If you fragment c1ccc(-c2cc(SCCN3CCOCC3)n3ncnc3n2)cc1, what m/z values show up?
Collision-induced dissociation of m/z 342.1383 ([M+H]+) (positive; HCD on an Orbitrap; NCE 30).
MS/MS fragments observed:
[114.091 | 100 = C6H12NO+; 255.070 | 46 = C13H11N4S+; 342.138 | 7 = C17H20N5OS+]
